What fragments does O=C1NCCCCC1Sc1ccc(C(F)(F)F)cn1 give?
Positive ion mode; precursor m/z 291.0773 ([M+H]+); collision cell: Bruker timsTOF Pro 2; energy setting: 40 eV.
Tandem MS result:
| m/z | rel. int. | ion |
|---|---|---|
| 67.055 | 8 | C5H7+ |
| 84.081 | 100 | C5H10N+ |
| 94.066 | 5 |  |
| 112.076 | 3 | C6H10NO+ |
| 146.022 | 6 | C6H3F3N+ |
| 179.002 | 2 | C6H4F3NS+ |
| 180.010 | 56 | C6H5F3NS+ |
| 182.005 | 2 |  |
| 192.009 | 7 | C7H5F3NS+ |
| 201.064 | 3 |  |
| 204.010 | 29 | C8H5F3NS+ |
| 212.070 | 2 |  |
| 218.026 | 7 | C9H7F3NS+ |
| 229.095 | 7 |  |
| 232.005 | 44 | C9H5F3NOS+ |
| 246.057 | 20 | C11H11F3NS+ |
| 273.068 | 9 | C12H12F3N2S+ |
| 274.051 | 9 | C12H11F3NOS+ |
